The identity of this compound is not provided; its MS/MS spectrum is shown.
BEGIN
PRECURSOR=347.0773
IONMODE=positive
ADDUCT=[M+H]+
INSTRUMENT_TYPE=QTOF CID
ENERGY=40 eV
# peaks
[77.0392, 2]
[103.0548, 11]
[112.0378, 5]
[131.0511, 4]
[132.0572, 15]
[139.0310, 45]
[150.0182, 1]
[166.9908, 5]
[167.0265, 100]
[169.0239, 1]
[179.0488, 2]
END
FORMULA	C15H14ClF3N2O2
GROUPS	amide, nitrile, benzene ring, trifluoromethyl, aryl chloride
SMILES	N#CCCN(CC(F)(F)F)C(=O)C1CCOc2ccc(Cl)cc21
